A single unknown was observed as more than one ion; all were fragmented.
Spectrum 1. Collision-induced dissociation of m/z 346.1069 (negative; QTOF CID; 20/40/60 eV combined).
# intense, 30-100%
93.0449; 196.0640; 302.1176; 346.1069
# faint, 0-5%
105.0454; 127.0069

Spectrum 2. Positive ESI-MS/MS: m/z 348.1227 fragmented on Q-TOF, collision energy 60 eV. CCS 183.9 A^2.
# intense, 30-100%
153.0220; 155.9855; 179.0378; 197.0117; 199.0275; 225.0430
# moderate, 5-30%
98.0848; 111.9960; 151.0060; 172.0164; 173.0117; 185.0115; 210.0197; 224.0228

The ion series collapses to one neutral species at 347.1142 from 346.1069 as [M-H]-; 347.1154 from 348.1227 as [M+H]+.
formula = C16H18ClN5O2
fragments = from the [M+H]+ precursor, 225.0430 C10H10ClN2O2+; 199.0275 C8H8ClN2O2+; 197.0117 C8H6ClN2O2+; 155.9855 C6H3ClNO2+; 153.0220 C7H6ClN2+
smiles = c1nccnc1CCN1CCN(c2ncc(C(=O)O)cc2Cl)CC1
